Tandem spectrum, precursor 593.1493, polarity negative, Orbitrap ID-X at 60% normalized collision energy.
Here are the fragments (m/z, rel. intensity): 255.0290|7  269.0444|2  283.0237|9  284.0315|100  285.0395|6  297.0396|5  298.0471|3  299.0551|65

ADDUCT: [M-H]-
FORMULA: C27H30O15
PRECURSOR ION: C27H29O15-
NP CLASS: Shikimates and Phenylpropanoids > Flavonoids
NAME: 3'-Methoxyapiin
SMILES: COc1cc(-c2cc(=O)c3c(O)cc(OC4OC(CO)C(O)C(O)C4OC4OCC(O)(CO)C4O)cc3o2)ccc1O
